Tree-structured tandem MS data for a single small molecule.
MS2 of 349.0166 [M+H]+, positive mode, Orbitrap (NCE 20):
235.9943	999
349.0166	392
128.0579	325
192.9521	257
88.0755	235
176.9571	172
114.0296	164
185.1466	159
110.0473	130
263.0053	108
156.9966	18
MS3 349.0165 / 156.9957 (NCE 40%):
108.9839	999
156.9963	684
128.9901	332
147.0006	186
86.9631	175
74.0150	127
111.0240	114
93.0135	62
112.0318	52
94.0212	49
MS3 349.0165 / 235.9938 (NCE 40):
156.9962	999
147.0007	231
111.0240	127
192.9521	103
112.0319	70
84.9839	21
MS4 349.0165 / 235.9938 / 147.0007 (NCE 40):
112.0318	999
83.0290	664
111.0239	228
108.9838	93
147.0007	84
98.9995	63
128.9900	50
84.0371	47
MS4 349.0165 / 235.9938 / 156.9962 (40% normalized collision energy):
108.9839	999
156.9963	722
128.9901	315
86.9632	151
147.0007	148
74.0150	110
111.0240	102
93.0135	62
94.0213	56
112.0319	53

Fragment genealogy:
C11H11ClFN4O4S+, minus C3H3N3O2 gives C8H8ClFNO2S+
{"formula": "C11H10ClFN4O4S", "smiles": "Fc1ccc(S(=O)(=O)NCCn2cc(C(=O)O)nn2)cc1Cl"}
